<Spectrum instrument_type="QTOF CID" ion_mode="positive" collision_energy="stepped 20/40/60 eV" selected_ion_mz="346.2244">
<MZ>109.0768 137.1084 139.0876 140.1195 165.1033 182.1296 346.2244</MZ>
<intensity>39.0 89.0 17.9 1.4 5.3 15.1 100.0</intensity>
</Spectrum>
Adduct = [M+H]+
Formula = C18H27N5O2
Smiles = CCn1nc(C)c(CC(=O)N2CCCC(c3nnc(C)o3)C2C)c1C
